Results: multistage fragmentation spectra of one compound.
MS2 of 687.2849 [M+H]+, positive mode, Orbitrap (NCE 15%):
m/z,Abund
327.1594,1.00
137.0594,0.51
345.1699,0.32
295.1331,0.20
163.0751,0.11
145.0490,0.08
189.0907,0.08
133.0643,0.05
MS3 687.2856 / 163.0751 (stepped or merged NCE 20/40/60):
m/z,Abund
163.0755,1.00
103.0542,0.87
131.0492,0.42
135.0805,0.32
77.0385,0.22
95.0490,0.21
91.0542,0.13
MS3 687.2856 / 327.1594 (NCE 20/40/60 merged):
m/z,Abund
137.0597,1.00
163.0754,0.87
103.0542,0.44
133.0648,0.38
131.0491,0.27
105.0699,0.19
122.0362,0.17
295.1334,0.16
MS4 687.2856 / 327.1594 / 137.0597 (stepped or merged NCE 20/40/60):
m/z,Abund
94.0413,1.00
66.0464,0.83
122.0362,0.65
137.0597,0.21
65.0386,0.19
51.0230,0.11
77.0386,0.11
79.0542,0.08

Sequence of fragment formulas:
C32H47O16+, minus C22H36O14 gives C10H11O2+
C32H47O16+, minus C12H24O12 gives C20H23O4+, minus C12H14O2 gives C8H9O2+
formula: C32H46O16
smiles: COc1cc(CC(COC2OC(CO)C(O)C(O)C2O)C(COC2OC(CO)C(O)C(O)C2O)Cc2ccc(O)c(OC)c2)ccc1O
name: Secoisolariciresinol diglucoside
